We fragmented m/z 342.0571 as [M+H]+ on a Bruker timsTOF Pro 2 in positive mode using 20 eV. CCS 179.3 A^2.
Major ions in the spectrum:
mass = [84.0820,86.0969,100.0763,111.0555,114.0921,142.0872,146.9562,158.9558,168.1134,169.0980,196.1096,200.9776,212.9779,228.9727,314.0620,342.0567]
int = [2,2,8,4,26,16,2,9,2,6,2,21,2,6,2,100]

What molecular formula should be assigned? C12H16BrN5O2. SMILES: CC1CN(C)CC(c2nc(Cn3cc(Br)cn3)no2)O1.
